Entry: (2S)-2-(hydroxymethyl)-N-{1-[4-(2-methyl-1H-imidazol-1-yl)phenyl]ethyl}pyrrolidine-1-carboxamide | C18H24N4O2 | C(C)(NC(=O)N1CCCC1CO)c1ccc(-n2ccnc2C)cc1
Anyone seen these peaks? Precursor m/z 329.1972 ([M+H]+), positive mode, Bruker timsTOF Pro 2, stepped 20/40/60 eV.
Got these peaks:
- [329.1979,43] = C18H25N4O2+
- [228.1137,100] = C13H14N3O+
- [185.1056,27]
- [184.0872,6] = C11H10N3+
- [158.0844,26] = C10H10N2+
- [144.0814,4]
- [118.0657,4] = C8H8N+
